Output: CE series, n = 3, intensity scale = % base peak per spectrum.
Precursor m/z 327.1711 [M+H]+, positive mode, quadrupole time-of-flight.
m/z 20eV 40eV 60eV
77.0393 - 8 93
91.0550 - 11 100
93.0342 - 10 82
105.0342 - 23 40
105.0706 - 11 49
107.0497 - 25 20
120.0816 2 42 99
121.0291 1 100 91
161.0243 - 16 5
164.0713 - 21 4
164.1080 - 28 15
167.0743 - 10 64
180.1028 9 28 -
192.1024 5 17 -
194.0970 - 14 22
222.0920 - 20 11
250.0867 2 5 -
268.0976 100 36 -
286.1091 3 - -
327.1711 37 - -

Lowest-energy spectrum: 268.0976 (C16H14NO3+) on top. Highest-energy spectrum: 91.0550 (C7H7+) on top.
Question: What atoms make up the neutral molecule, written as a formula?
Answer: C19H22N2O3
Question: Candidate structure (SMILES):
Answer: CCN(C)C(=O)c1cccc(OCC(=O)Nc2ccc(C)cc2)c1
Question: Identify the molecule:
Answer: N-ethyl-N-methyl-3-{[(4-methylphenyl)carbamoyl]methoxy}benzamide
